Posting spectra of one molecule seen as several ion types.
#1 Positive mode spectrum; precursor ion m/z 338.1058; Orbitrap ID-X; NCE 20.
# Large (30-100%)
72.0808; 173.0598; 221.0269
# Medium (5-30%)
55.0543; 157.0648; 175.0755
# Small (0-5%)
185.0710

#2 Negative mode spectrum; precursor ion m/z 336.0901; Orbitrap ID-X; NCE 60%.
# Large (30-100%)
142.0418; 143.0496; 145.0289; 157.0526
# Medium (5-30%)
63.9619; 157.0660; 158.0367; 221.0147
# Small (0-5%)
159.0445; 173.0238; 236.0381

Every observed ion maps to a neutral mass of 337.0985 from 338.1058 as [M+H]+, 337.0974 from 336.0901 as [M-H]-.
- Identify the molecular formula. C16H19NO5S
- Which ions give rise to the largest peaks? from the [M-H]- precursor, 221.0147 C10H7NO3S-; 157.0660 C11H9O-; 143.0496 C10H7O-; 142.0418 C10H6O-; 63.9619 O2S-
- Proposed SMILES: N(C(C(=O)O)C(C)C)S(=O)(=O)c1ccc(OC)c2ccccc12
